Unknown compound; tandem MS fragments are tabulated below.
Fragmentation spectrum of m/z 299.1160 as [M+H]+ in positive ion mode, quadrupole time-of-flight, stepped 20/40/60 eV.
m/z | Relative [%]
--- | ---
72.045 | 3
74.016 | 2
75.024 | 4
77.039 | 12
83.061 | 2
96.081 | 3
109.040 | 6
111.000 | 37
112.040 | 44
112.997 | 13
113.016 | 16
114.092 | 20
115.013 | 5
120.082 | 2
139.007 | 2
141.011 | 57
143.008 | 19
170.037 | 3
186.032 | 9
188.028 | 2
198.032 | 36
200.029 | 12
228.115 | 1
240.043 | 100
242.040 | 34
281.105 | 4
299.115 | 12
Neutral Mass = 298.1084
Precursor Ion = C14H20ClN2O3+
Fragments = 240.043 C11H11ClNO3+, 198.032 C9H9ClNO2+, 141.011 C7H6ClO+, 114.092 C6H12NO+, 113.016 C6H6Cl+, 112.040 C5H6NO2+, 111.000 C6H4Cl+, 77.039 C6H5+
Diagnostic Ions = 77.039 = phenyl
Formula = C14H19ClN2O3
Rdbe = 6
Groups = amide; benzene ring; aryl chloride
Smiles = CCCNC(=O)CCNC(=O)COc1ccc(Cl)cc1
